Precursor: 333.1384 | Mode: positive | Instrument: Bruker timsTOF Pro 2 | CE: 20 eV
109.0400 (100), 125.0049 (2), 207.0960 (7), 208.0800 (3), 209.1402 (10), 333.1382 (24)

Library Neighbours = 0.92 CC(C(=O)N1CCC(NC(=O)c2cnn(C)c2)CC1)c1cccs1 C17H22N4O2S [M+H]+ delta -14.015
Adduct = [M+H]+
Formula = C16H20N4O2S
Smiles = Cn1cc(C(=O)NC2CCN(C(=O)Cc3cccs3)CC2)cn1
